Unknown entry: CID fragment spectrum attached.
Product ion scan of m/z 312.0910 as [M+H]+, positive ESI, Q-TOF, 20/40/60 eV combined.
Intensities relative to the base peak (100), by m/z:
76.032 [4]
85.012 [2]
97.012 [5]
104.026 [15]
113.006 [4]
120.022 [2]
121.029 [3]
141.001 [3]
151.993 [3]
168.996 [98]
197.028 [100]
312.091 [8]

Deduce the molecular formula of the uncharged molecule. C14H17NO5S. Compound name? 1-[2-(ethanesulfonyl)benzoyl]pyrrolidine-3-carboxylic acid. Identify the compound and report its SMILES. CCS(=O)(=O)c1ccccc1C(=O)N1CCC(C(=O)O)C1.
